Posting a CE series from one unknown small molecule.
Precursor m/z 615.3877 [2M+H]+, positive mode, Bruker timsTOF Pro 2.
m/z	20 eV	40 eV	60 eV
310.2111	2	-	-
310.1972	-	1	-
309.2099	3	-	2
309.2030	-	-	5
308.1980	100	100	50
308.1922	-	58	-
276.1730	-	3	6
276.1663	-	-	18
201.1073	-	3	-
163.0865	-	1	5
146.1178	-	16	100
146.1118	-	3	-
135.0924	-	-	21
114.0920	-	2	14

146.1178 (C7H16NO2+) becomes the base peak at high energy, while 308.1980 (C16H26N3O3+) holds that role at low energy.
Which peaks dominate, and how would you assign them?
308.1980 C16H26N3O3+, 146.1178 C7H16NO2+, 135.0924 C8H11N2+, 114.0920 C6H12NO+
Formula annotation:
C16H25N3O3
Which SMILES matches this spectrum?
C1CCCc2c(CC(=O)N3CC(OC)CC3COC)n[nH]c21
